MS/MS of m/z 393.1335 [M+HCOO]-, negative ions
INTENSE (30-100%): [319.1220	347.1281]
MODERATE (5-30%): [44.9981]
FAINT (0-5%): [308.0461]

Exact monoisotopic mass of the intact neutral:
348.1353
Possible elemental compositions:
C17H21ClN4O2 (0.0 ppm), C14H24N2O6S (-0.6 ppm), C13H27F2O4PS (+5.0 ppm); 41 CHNOPSFCl formulas within 5 ppm
Formula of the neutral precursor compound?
C17H21ClN4O2
What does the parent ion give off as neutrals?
CH2O2 (formic acid from the adduct) to 347.1281
What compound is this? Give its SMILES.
C1CCCCC1NC(=O)Cn1cc(-c2ccc(Cl)c(OC)c2)nn1
Which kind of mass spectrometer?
Orbitrap ID-X
Which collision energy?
15% (normalized)
